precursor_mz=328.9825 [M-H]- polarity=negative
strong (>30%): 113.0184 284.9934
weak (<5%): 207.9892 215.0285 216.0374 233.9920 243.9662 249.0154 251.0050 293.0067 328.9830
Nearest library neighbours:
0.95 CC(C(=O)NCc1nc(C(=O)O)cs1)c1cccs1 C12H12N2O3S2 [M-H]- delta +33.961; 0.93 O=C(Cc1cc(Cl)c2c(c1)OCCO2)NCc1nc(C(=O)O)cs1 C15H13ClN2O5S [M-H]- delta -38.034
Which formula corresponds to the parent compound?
C12H11ClN2O3S2
Fragment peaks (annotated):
284.9934 C11H10ClN2OS2-; 113.0184 C4H5N2S-
Putative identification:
2-{[2-(5-chlorothiophen-2-yl)propanamido]methyl}-1,3-thiazole-4-carboxylic acid
Annotated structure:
CC(C(=O)NCc1nc(C(=O)O)cs1)c1ccc(Cl)s1
Instrument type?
Bruker timsTOF Pro 2
CE:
20 eV
Collision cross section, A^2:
173.0
